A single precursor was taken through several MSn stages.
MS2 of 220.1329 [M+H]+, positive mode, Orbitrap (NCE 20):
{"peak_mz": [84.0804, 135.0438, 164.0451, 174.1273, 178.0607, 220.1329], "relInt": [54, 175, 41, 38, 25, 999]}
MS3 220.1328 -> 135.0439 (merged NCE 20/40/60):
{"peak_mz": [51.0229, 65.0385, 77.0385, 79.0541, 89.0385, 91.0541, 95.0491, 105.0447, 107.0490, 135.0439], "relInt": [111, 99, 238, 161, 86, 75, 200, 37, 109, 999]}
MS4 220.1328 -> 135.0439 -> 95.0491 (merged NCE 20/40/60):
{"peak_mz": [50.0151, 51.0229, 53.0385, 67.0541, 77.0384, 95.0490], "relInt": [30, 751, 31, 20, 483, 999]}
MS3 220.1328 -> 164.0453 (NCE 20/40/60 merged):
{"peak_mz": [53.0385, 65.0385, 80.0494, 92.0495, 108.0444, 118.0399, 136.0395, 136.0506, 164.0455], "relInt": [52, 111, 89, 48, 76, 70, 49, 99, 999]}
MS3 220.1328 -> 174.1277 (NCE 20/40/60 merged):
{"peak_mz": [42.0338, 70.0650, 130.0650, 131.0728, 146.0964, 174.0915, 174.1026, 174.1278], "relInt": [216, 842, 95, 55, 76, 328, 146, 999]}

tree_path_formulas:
C13H18NO2+ -(C5H11N)-> C8H7O2+ -(C2O)-> C6H7O+
C13H18NO2+ -(CH2O2)-> C12H16N+
Neutral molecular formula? C13H17NO2. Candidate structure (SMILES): O=C(O)c1cccc(CN2CCCCC2)c1.
